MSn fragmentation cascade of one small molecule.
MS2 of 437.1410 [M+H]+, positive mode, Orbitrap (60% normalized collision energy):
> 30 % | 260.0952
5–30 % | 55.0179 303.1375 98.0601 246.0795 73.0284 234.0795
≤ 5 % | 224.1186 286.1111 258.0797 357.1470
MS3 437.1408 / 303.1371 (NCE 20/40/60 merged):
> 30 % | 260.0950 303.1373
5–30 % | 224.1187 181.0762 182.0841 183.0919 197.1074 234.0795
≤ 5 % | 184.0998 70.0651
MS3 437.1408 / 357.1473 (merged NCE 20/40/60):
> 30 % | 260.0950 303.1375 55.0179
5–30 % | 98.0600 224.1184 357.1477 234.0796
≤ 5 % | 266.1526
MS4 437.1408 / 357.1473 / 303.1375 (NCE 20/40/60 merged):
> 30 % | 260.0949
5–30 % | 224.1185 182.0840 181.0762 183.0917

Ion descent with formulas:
C20H26ClN4O3S+, minus C4H6O3S gives C16H20ClN4+
C20H26ClN4O3S+, minus CH4O2S gives C19H22ClN4O+, minus C3H2O gives C16H20ClN4+
1. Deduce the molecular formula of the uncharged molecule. C20H25ClN4O3S
2. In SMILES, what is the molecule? Cc1cnc(-c2cc(N3CCN(C(=O)CCS(C)(=O)=O)CC3)ncc2Cl)c(C)c1
